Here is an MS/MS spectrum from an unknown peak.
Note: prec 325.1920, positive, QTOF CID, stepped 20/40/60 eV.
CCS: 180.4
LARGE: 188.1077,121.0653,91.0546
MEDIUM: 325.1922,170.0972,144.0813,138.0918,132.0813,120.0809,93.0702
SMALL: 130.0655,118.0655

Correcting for [M+H]+, the parent compound comes out at 325.1920 - 1.0073 = 324.1847 Da.
Formula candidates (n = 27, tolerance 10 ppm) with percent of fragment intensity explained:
C17H25FN2O3 -0.6 ppm, 93%
C20H24N2O2 +2.9 ppm, 100%
C17H28N2O2S -7.5 ppm, 93%
C13H21FN8O +7.7 ppm, 100%
Result: C20H24N2O2 (+2.9 ppm, RDBE 10). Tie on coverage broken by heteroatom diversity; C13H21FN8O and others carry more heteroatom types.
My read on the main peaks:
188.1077 C12H14NO+, loss of C8H11NO
170.0972 C12H12N+, loss of C8H13NO2
144.0813 C10H10N+, loss of C10H15NO2
138.0918 C8H12NO+, loss of C12H13NO
132.0813 C9H10N+, loss of C11H15NO2
121.0653 C8H9O+, loss of C12H16N2O
120.0809 C8H10N+, loss of C12H15NO2
93.0702 C7H9+, loss of C13H16N2O2
91.0546 C7H7+, loss of C13H18N2O2; benzyl/tropylium
Match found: C20H24N2O2 / COc1ccccc1CNC(C)c1cccc(N2CCCC2=O)c1
